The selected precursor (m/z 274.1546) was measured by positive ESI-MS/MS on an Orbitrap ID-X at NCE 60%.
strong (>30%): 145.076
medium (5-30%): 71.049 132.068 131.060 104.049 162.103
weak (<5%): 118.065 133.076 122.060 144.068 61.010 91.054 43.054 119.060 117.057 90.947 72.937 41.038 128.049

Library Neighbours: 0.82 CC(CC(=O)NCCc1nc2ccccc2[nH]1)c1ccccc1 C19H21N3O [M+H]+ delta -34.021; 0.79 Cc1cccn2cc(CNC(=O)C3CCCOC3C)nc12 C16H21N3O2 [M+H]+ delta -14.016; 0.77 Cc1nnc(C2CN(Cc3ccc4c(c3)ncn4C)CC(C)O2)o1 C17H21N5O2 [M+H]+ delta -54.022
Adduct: [M+H]+
Neutral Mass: 273.1477
Formula: C15H19N3O2
Fragments: 145.076 C9H9N2+, 132.068 C8H8N2+, 71.049 C4H7O+
Smiles: O=C(CC1CCCO1)NCCc1c[nH]c2ncccc12
